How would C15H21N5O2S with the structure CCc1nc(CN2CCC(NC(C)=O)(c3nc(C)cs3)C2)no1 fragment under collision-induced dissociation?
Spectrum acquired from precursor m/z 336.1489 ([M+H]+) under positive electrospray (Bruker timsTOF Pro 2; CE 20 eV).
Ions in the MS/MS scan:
m/e | int | label
----- | ----- | -----
100.021 | 20 | C4H6NS+
167.064 | 118 | C8H11N2S+
179.064 | 1000 | C9H11N2S+
181.061 | 56 | 
221.085 | 28 | C10H13N4S+
238.101 | 701 | C11H16N3OS+
240.097 | 47 | 
277.112 | 376 | C13H17N4OS+
279.109 | 31 | 
336.149 | 819 | C15H22N5O2S+
